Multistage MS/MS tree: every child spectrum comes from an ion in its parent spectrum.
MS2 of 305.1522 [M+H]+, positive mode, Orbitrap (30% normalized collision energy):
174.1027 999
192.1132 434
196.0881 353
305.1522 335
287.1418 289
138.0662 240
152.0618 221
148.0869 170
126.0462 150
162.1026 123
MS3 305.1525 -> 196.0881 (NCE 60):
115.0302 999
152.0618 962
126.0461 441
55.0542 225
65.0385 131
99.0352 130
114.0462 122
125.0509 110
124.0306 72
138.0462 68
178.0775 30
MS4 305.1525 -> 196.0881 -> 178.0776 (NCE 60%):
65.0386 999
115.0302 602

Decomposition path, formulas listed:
C14H18FN6O+ -(C5H7N3)-> C9H11FN3O+ -(H2O)-> C9H9FN3+
Question: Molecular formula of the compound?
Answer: C14H17FN6O
Question: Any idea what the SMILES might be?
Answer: c1(NCC2CCC(c3nc(C4CC4)n[nH]3)O2)ncc(F)cn1
